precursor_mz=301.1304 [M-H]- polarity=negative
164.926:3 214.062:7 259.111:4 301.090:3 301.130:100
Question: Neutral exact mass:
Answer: 302.1379
Question: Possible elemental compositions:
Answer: C11H23FO8 (-0.1 ppm), C15H18N4O3 (-0.7 ppm), C10H19ClN8O (+2.1 ppm), C12H24F2O4S (+4.4 ppm), C12H19FN4O4 (-4.5 ppm); 17 CHNOPSFCl formulas within 5 ppm
Question: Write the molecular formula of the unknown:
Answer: C15H18N4O3
Question: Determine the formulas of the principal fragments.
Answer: 214.062 C11H8N3O2-
Question: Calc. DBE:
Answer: 9
Question: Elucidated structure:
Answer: COCCN1CC(C(=O)Nc2ccc3[nH]ncc3c2)CC1=O
Question: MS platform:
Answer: Orbitrap ID-X
Question: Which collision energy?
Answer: 20% (normalized)
